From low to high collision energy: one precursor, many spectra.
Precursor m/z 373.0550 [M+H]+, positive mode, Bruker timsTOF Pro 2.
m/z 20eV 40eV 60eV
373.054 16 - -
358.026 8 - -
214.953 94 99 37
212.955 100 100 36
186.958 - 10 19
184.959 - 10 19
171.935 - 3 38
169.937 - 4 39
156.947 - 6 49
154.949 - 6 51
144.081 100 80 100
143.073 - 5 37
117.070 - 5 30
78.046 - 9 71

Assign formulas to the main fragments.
212.955 C8H6BrO2+, 184.959 C7H6BrO+, 169.937 C6H3BrO+, 154.949 C6H4Br+, 144.081 C10H10N+, 143.073 C10H9N+, 78.046 C6H6+
Determine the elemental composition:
C18H17BrN2O2
Resolved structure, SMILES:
COc1ccc(C(=O)NCCc2c[nH]c3ccccc23)cc1Br
Structure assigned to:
3-bromo-N-[2-(1H-indol-3-yl)ethyl]-4-methoxybenzamide
